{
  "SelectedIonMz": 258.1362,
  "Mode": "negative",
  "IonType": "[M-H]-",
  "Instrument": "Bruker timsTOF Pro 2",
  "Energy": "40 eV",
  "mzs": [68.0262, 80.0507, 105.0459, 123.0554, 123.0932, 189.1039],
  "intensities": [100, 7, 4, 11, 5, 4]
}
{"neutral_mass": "259.1433", "precursor_ion": "C13H16N5O-", "fragments": "189.1039 C11H13N2O-; 123.0932 C7H11N2-; 123.0554 C6H7N2O-; 105.0459 C6H5N2-; 80.0507 C5H6N-; 68.0262 C2H2N3-", "formula": "C13H17N5O", "rdbe": "8", "groups": "amide; pyrrolidine", "name": "1-{[(2S)-1-(3-methyl-1H-pyrrole-2-carbonyl)pyrrolidin-2-yl]methyl}-1H-1,2,3-triazole", "smiles": "Cc1cc[nH]c1C(=O)N1CCCC1Cn1ccnn1"}
